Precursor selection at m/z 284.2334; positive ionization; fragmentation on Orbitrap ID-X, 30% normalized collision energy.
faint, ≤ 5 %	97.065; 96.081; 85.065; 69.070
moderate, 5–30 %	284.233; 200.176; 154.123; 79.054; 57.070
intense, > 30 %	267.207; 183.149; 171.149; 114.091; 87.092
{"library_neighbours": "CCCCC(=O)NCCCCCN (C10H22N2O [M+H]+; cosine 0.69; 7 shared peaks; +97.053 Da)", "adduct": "[M+H]+", "candidate_formulas": "C15H29N3O2 (+0.5 ppm)", "formula": "C15H29N3O2", "fragments": "267.207 C15H27N2O2+, 171.149 C9H19N2O+, 87.092 C4H11N2+", "diagnostic_ions": "57.070 = butyl cation", "smiles": "CC(C)CC(=O)N1CCN(C(=O)CCCCCN)CC1"}
